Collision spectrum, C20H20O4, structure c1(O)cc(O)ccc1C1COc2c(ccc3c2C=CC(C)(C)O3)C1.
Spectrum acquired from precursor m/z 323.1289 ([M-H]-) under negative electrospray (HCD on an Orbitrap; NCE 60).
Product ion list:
[201.0916, 60]
[185.0603, 26]
[135.0448, 100]
[121.0291, 23]
[109.0290, 40]
[107.0498, 91]
[91.0549, 55]
[79.0548, 35]
